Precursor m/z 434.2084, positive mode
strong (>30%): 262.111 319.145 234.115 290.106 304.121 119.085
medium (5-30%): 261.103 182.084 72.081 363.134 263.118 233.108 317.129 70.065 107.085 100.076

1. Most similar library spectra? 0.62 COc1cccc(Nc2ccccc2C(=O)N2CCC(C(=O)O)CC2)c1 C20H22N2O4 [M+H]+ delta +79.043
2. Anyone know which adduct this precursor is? [M+H]+
3. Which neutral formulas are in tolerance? C19H33Cl2N5O2 (0.0 ppm), C13H31N5O11 (-2.0 ppm), C25H27N3O4 (+2.2 ppm); 61 CHNOPSFCl formulas within 5 ppm
4. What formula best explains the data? C25H27N3O4
5. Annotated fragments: 319.145 C20H19N2O2+; 304.121 C19H16N2O2+; 290.106 C18H14N2O2+; 262.111 C17H14N2O+; 261.103 C17H13N2O+; 234.115 C16H14N2+; 182.084 C12H10N2+; 72.081 C4H10N+
6. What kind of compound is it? Camptothecins
7. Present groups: lactone; alcohol; secondary amine; benzene ring; pyridine
8. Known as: Belotecan
9. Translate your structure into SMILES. O=C1OCc2c(cc3n(c2=O)Cc2c-3nc3ccccc3c2CCNC(C)C)C1(O)CC
10. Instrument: Orbitrap ID-X
11. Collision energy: NCE 60
